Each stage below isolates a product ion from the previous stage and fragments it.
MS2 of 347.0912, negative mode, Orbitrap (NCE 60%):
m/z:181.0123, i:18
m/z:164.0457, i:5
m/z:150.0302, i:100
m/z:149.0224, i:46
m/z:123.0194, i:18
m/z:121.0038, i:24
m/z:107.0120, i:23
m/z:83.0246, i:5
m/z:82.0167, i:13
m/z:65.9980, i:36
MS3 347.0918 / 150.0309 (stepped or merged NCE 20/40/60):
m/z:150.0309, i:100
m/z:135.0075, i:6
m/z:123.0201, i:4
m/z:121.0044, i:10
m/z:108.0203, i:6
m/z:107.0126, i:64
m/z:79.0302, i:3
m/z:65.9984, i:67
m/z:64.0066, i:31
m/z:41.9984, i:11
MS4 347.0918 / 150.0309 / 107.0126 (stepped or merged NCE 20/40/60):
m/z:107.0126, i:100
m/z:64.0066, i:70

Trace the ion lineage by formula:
C16H16ClN4O3-, minus C10H12ClNO gives C6H4N3O2-, minus C2H3O gives C4HN3O-
Adduct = [M+Cl]-
Formula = C16H16N4O3
Smiles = Cc1cccc(C)c1NC(=O)Cn1cnc2onc(C)c2c1=O
Name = N-(2,6-DIMETHYLPHENYL)-2-{3-METHYL-4-OXO-4H,5H-[1,2]OXAZOLO[5,4-D]PYRIMIDIN-5-YL}ACETAMIDE
